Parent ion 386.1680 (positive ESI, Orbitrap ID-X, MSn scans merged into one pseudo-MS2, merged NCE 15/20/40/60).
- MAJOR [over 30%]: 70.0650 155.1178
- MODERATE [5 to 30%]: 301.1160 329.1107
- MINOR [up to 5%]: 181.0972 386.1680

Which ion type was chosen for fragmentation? [M+H]+. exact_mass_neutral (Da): 385.1613. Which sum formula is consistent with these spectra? C18H22F3N3O3. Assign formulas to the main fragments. 329.1107 C15H16F3N2O3+; 301.1160 C14H16F3N2O2+; 155.1178 C8H15N2O+; 70.0650 C4H8N+. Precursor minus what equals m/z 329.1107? C3H7N. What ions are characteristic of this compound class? 70.0650 = pyrrolinium (proline/pyrrolidine immonium). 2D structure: O=C(NC1CC1)C1CCCN1C(=O)NCCc1ccc(OC(F)(F)F)cc1.
